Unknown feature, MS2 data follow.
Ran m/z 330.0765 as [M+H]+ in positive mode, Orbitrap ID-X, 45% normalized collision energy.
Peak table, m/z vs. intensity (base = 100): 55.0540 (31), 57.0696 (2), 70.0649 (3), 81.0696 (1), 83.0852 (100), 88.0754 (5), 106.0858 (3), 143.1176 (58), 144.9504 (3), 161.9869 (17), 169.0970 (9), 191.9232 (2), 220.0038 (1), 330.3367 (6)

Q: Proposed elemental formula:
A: C14H17Cl2N3O2
Q: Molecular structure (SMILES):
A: O=C(NNC(=O)C1CCCCC1)Nc1ccc(Cl)c(Cl)c1
